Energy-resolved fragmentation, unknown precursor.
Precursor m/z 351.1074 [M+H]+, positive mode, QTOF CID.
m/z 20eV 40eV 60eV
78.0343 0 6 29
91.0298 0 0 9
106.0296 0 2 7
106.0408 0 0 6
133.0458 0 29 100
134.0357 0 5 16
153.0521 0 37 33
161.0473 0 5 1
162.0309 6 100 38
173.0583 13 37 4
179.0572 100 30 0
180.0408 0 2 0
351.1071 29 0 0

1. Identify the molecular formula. C16H13F3N4O2
2. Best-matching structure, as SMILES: CC(NC(=O)c1cccn2c(=O)[nH]nc12)c1cccc(C(F)(F)F)c1
